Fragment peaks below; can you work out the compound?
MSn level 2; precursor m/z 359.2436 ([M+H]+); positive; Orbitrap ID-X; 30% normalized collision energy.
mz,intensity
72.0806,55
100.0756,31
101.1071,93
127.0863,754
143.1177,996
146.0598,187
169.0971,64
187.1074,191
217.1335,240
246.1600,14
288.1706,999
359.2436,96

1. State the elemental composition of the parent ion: C20H31N4O2+
2. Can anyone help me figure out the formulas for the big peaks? 288.1706 C16H22N3O2+; 143.1177 C7H15N2O+; 127.0863 C6H11N2O+
3. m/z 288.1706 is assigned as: C16H22N3O2+
4. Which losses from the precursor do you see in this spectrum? C4H9N (pyrrolidine) to 288.1706
5. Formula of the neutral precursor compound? C20H30N4O2
6. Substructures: amide, tertiary amine, urea, benzene ring, pyrrolidine
7. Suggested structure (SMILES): CC(=O)N1CCCN(C(=O)NCC(c2ccccc2)N2CCCC2)CC1
